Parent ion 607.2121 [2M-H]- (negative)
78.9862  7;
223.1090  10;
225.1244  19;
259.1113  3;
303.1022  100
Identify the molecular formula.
C12H20N2O5S
What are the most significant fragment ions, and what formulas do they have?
303.1022 C12H19N2O5S-; 225.1244 C11H17N2O3-; 223.1090 C11H15N2O3-
SMILES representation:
CS(=O)(=O)N1CCCC1C(=O)N1CCCC(C(=O)O)C1
Instrument:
Bruker timsTOF Pro 2
Energy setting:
40 eV
CCS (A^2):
234.5
